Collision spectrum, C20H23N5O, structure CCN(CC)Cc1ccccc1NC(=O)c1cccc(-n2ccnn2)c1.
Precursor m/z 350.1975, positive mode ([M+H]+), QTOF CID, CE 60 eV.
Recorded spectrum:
s (30-100%): 75.023 [C6H3+],89.039 [C7H5+],116.050 [C8H6N+],132.045 [C8H6NO+],144.045,180.081 [C13H10N+] | m (5-30%): 77.039 [C6H5+],103.055,104.050 [C7H6N+],130.065 [C9H8N+],152.062,153.069,165.070,179.072 [C13H9N+],208.076 [C14H10NO+],209.083
CCS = 189.0
